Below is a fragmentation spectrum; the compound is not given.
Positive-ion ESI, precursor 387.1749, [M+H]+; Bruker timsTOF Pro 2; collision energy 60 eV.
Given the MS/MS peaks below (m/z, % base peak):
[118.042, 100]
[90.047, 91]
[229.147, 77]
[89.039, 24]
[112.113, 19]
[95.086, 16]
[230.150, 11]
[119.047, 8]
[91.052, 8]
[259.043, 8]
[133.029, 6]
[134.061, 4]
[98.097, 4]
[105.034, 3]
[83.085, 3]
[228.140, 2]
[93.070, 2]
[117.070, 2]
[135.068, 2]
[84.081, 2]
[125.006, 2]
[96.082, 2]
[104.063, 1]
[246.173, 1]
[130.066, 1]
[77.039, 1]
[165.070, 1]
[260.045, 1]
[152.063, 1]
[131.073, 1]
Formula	C21H26N2O3S
Smiles	CC1CCCN(C(=O)c2cccc(CS(=O)(=O)c3ccccc3)c2)C1CN
